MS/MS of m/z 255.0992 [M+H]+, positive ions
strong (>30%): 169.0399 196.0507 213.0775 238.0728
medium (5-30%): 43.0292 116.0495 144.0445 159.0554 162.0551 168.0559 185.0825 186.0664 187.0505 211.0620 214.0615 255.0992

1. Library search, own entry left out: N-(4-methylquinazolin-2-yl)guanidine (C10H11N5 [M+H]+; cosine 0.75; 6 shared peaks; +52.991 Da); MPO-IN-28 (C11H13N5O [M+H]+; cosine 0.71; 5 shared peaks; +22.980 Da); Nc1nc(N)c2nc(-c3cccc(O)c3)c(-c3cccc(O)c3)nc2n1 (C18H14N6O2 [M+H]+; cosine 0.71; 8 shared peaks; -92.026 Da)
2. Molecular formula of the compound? C12H10N6O
3. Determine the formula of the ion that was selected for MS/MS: C12H11N6O+
4. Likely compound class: Organoheterocyclic compounds > Pteridines and derivatives
5. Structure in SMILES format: Nc1nc(N)c2nc(-c3cccc(O)c3)cnc2n1
6. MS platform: Orbitrap ID-X
7. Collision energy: 60% (normalized)
